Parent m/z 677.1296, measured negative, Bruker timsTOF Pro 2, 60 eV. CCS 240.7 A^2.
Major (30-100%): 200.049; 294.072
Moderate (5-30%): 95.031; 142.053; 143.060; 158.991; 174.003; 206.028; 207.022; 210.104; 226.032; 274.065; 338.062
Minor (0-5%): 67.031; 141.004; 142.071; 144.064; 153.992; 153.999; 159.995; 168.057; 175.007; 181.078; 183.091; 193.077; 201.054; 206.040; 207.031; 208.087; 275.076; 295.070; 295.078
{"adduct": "[2M-H]-", "formula": "C14H14FN3O4S", "smiles": "O=C(O)c1ccc(F)c(S(=O)(=O)N2CCC(n3cccn3)C2)c1"}
